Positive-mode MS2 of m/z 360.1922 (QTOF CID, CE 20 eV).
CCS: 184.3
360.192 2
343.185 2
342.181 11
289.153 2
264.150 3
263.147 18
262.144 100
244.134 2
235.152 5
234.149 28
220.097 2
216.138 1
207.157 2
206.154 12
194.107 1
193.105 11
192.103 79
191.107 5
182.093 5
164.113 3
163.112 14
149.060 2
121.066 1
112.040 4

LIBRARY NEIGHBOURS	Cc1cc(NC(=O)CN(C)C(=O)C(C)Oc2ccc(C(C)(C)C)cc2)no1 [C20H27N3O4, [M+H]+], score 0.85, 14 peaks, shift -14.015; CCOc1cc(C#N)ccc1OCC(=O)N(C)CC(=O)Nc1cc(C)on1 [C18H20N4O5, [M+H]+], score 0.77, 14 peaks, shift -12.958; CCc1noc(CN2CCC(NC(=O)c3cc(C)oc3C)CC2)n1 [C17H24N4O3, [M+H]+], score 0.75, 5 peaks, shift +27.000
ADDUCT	[M+H]+
FORMULA	C19H25N3O4
SMILES	Cc1cc(NC(=O)CN(C)C(=O)COc2ccc(C(C)C)c(C)c2)no1
